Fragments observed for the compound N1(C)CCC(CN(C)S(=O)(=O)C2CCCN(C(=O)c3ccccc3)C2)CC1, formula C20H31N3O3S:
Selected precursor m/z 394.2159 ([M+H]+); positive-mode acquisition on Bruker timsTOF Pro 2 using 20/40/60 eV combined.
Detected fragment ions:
394.217 100 | 105.034 95 | 112.113 34 | 188.108 21 | 77.039 20 | 110.097 2 | 98.097 2
Collision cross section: 183.3
